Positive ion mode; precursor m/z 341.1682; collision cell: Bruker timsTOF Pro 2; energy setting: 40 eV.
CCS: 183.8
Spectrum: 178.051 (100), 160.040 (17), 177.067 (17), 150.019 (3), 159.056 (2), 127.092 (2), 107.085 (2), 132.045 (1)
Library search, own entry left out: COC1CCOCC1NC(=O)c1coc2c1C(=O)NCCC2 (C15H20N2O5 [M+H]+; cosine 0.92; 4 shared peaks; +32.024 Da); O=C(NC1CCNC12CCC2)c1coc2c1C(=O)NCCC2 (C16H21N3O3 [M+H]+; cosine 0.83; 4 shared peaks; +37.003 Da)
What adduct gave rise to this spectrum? [M+H]+
What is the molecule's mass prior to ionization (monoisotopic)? 340.1598
Which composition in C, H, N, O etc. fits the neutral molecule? C17H22F2N2O3
What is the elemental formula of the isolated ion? C17H23F2N2O3+
What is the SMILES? O=C(NCCC1CCC(F)(F)CC1)c1coc2c1C(=O)NCCC2
Library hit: N-[2-(4,4-difluorocyclohexyl)ethyl]-4-oxo-4H,5H,6H,7H,8H-furo[3,2-c]azepine-3-carboxamide
